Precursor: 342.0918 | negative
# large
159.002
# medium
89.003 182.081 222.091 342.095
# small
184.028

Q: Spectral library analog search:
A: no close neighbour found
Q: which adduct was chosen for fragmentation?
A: [M-H]-
Q: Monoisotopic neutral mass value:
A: 343.0987
Q: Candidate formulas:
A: C16H19ClFNO4 (+1.2 ppm), C12H20F2NO6P (-1.6 ppm), C20H13F4N (+1.9 ppm), C11H19ClF5NO3 (+5.0 ppm), C12H23FNO5PS (-8.1 ppm); 76 CHNOPSFCl formulas within 10 ppm
Q: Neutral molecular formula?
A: C16H19ClFNO4
Q: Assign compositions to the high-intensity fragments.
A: 182.081 C9H12NO3-; 159.002 C7H5ClFO-
Q: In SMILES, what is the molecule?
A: COc1cc(F)c(C(=O)NC2CC(O)C23CCOCC3)c(Cl)c1
Q: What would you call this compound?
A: 2-chloro-6-fluoro-N-[(1R,3R)-3-hydroxy-7-oxaspiro[3.5]nonan-1-yl]-4-methoxybenzamide
Q: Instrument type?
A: Bruker timsTOF Pro 2
Q: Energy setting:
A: 20/40/60 eV combined
Q: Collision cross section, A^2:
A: 178.4
